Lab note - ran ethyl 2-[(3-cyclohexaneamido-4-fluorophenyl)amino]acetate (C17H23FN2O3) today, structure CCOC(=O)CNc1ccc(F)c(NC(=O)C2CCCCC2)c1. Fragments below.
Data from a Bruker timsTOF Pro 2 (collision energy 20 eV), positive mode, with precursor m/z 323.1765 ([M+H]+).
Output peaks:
139.067	3	C7H8FN2+
213.104	9	C10H14FN2O2+
249.141	100	C14H18FN2O+
323.177	10	C17H24FN2O3+
